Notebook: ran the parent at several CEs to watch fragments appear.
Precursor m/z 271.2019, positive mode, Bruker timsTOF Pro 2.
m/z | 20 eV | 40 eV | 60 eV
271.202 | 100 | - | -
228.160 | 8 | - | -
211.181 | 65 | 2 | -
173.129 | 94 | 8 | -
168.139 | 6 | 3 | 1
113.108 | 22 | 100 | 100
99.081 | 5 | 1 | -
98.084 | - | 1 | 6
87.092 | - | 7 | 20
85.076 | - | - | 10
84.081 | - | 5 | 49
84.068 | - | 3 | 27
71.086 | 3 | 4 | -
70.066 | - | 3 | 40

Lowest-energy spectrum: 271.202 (C14H27N2O3+) on top. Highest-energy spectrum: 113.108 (C6H13N2+) on top.
1. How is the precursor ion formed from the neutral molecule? [M+H]+
2. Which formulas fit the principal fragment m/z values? 211.181 C12H23N2O+, 173.129 C8H17N2O2+, 113.108 C6H13N2+, 87.092 C4H11N2+, 84.081 C5H10N+, 84.068 C4H8N2+, 70.066 C4H8N+
3. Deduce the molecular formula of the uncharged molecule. C14H26N2O3
4. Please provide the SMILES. CCC(C)CC(=O)N1CCN(C(C)CC(=O)O)CC1
